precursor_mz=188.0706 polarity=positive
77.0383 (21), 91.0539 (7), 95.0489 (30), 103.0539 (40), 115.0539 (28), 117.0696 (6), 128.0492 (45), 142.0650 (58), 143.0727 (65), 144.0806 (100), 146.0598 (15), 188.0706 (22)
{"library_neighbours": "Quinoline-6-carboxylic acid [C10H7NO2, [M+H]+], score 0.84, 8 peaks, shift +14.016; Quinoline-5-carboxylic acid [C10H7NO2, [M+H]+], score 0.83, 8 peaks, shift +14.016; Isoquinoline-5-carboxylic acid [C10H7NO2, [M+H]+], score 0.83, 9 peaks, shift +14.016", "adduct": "[M+H]+", "formula": "C11H9NO2", "precursor_ion": "C11H10NO2+", "neutral_losses": "CO2 (carbon dioxide) to 144.0806; CH2O2 (formic acid (or H2O + CO)) to 142.0650", "rdbe": "8", "smiles": "c1c(C(=O)O)ccc2nc(C)ccc12", "name": "2-methylquinoline-6-carboxylic acid", "instrument": "Orbitrap ID-X", "collision_energy": "NCE 60%"}
